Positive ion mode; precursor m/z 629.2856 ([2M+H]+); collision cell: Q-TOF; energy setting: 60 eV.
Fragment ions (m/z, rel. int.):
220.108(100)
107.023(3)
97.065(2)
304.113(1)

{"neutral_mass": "314.1379", "precursor_ion": "C32H37N8O6+", "fragments": "220.108 C11H14N3O2+", "formula": "C16H18N4O3", "rdbe": "10", "smiles": "n1cccc(OCC2CC(OC)CN2C(=O)c2ccnnc2)c1"}
